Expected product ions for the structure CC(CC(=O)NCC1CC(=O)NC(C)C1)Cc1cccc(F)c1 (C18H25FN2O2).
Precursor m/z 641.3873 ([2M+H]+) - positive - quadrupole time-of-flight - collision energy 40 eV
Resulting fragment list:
strong (>30%): 143.119
medium (5-30%): 126.092 303.187
Ion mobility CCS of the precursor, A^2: 241.7
